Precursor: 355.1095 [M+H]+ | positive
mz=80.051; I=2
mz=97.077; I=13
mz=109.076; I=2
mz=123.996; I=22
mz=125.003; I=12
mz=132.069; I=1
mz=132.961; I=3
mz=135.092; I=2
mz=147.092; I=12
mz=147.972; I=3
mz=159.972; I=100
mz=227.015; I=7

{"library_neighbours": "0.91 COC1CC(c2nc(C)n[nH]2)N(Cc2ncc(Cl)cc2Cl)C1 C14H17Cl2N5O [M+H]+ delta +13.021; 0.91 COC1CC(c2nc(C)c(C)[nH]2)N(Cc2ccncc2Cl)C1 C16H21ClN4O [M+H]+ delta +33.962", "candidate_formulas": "C16H20Cl2N4O (+2.3 ppm), C14H16ClFN6O2 (+4.2 ppm), C16H25ClF2S2 (-9.0 ppm); 115 CHNOPSFCl formulas within 10 ppm", "formula": "C16H20Cl2N4O", "smiles": "COC1CC(c2nc(C)c(C)[nH]2)N(Cc2ncc(Cl)cc2Cl)C1", "instrument": "Bruker timsTOF Pro 2", "collision_energy": "60 eV", "ccs": "181.7"}
